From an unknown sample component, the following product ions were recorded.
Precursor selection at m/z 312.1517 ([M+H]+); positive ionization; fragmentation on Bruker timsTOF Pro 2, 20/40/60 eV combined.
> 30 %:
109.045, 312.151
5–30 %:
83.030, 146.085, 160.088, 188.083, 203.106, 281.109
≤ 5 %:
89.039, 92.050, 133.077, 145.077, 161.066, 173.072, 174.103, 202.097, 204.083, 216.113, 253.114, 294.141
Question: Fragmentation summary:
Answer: 281.109 C17H14FN2O+, 203.106 C11H13N3O+, 188.083 C10H10N3O+, 173.072 C10H9N2O+, 109.045 C7H6F+
Question: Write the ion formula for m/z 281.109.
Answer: C17H14FN2O+
Question: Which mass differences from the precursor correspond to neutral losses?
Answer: CH5N (methylamine) to 281.109
Question: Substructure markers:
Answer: 109.045 = fluorobenzyl
Question: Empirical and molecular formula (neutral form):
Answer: C18H18FN3O
Question: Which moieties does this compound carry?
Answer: tertiary amine, benzene ring, pyridine, pyrimidine, aryl fluoride
Question: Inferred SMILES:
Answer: Cc1ccc2nc(CN(C)Cc3ccc(F)cc3)cc(=O)n2c1
